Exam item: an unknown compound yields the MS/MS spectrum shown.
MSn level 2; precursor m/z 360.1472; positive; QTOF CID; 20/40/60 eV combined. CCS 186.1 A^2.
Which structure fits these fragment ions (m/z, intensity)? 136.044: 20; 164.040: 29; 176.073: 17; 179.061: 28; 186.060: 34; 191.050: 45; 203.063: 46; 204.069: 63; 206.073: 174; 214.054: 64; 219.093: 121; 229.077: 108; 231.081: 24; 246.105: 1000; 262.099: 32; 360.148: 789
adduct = [M+H]+
formula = C17H18FN5O3
smiles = COc1ccc2c(N3CC(O)C(Oc4cnn(C)c4)C3)ncnc2c1F
name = (3R,4R)-1-(8-fluoro-7-methoxyquinazolin-4-yl)-4-[(1-methyl-1H-pyrazol-4-yl)oxy]pyrrolidin-3-ol
